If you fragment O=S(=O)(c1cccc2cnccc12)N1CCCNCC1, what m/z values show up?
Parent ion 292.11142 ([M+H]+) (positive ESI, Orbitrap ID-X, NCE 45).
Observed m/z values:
m/z & intensité & attribution \\
44.04942 & 18 & C2H6N+ \\
56.04936 & 7 & C3H6N+ \\
58.06499 & 18 & C3H8N+ \\
68.04927 & 26 & C4H6N+ \\
69.05711 & 16 & C4H7N+ \\
70.06495 & 25 & C4H8N+ \\
85.07586 & 17 & C4H9N2+ \\
99.09154 & 100 & C5H11N2+ \\
129.05721 & 6 & C9H7N+ \\
146.06003 & 16 &  \\
156.05551 & 8 &  \\
292.11182 & 6 & C14H18N3O2S+ \\
